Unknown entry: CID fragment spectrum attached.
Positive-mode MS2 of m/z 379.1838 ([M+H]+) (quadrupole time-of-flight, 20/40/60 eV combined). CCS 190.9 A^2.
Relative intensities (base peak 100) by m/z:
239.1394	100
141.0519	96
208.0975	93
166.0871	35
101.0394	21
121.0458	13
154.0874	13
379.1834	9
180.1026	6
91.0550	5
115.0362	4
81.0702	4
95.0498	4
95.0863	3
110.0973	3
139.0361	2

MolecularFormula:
C20H24F2N2O3
What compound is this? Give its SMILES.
CC(c1ccc(F)c(F)c1)N(C)C(=O)CCN1C(=O)C2CCCCC2C1=O
